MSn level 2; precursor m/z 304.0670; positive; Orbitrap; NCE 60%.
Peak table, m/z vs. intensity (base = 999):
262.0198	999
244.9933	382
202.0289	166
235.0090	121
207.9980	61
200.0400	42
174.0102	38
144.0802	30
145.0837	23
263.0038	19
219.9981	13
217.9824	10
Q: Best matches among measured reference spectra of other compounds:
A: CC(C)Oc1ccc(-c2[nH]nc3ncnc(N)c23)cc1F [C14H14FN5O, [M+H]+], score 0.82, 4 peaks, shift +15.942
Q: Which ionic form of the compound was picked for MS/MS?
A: [M+H]+
Q: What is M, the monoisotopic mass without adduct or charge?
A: 303.0597
Q: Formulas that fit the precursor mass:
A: C15H14ClN3S (+0.1 ppm), C10H17ClF2NO3P (-1.8 ppm), C11H17Cl2F2NO2 (-2.4 ppm), C13H13N5S2 (-5.0 ppm); 24 CHNOPSFCl formulas within 5 ppm
Q: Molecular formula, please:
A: C15H14ClN3S
Q: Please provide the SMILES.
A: c1cc(-c2cc3ncnc(NC(C)C)c3s2)ccc1Cl
